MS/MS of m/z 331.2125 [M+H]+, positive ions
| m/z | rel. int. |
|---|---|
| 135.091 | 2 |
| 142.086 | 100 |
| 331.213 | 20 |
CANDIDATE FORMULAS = C15H30ClF3N2 (+0.8 ppm), C18H26N4O2 (-1.1 ppm), C11H26N10S (-3.1 ppm), C13H29F3N4S (-3.9 ppm); 12 CHNOPSFCl formulas within 5 ppm
FORMULA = C18H26N4O2
FRAGMENTS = 142.086 C7H12NO2+
SMILES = O=C1CCOCCN1CCN1CCC2CN(c3ccccn3)CC21
INSTRUMENT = Orbitrap ID-X
COLLISION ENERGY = NCE 30
